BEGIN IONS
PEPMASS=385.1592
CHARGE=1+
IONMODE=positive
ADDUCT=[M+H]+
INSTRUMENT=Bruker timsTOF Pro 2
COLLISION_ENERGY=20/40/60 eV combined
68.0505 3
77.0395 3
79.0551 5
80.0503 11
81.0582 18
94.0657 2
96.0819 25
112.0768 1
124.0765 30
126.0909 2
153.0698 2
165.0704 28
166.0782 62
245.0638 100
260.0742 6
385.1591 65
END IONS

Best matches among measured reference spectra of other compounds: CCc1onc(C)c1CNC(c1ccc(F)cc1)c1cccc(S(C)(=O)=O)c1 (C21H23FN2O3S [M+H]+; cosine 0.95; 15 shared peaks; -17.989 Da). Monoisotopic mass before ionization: 384.1508. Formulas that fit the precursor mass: C20H29ClO3S (-1.7 ppm), C21H24N2O3S (+3.0 ppm), C23H22F2O3 (-4.6 ppm), C15H24ClF3N4O2 (-5.4 ppm), C11H25F4N4O4P (-7.9 ppm); 109 CHNOPSFCl formulas within 10 ppm. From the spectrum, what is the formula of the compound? C21H24N2O3S. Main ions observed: 245.0638 C14H13O2S+; 166.0782 C13H10+; 165.0704 C13H9+; 124.0765 C7H10NO+; 96.0819 C6H10N+. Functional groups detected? sulfone, secondary amine, benzene ring. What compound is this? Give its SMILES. CCc1onc(C)c1CNC(c1ccccc1)c1cccc(S(C)(=O)=O)c1.
